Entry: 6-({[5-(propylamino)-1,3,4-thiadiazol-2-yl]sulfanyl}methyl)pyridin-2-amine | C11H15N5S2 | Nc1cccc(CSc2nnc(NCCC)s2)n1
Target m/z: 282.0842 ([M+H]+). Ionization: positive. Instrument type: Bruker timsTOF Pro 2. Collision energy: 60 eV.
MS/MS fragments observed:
(78.035, 23) [C5H4N+]
(80.050, 85) [C5H6N+]
(81.058, 12)
(90.034, 2) [C6H4N+]
(91.042, 52) [C6H5N+]
(92.037, 2) [C5H4N2+]
(93.046, 17) [C5H5N2+]
(94.995, 7)
(95.061, 36) [C5H7N2+]
(99.014, 3)
(102.013, 17) [C2H4N3S+]
(105.045, 4) [C6H5N2+]
(106.053, 2) [C6H6N2+]
(107.061, 19) [C6H7N2+]
(108.069, 44) [C6H8N2+]
(112.022, 10)
(122.007, 58) [C6H4NS+]
(137.018, 24) [C6H5N2S+]
(139.033, 100) [C6H7N2S+]
(144.060, 5) [C5H10N3S+]
